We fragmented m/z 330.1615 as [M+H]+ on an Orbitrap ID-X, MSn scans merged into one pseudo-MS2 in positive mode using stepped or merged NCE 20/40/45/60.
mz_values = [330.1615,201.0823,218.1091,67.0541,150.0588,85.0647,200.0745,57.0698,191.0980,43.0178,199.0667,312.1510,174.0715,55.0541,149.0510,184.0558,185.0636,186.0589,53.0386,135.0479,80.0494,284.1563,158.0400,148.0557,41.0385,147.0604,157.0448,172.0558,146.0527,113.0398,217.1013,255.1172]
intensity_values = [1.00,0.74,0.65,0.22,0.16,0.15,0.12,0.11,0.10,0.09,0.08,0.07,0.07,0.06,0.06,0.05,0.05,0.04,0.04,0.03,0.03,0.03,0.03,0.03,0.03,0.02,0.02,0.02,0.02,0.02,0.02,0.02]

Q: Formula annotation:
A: C18H20FN3O2
Q: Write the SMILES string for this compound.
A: O=C(Nc1nn(-c2ccc(F)cc2)c2c1CCC2)C1CCOCC1
